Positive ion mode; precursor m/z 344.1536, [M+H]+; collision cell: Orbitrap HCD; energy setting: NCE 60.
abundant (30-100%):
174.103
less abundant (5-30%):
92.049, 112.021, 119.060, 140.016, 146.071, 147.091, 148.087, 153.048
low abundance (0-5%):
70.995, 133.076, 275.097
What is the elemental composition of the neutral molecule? C17H21N5OS
Connectivity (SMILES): Cc1nc(C)c(C(=O)N(C)C2CN(c3cc4c(nn3)CCC4)C2)s1
Which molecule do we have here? N-(1-{5H,6H,7H-cyclopenta[c]pyridazin-3-yl}azetidin-3-yl)-N,2,4-trimethyl-1,3-thiazole-5-carboxamide
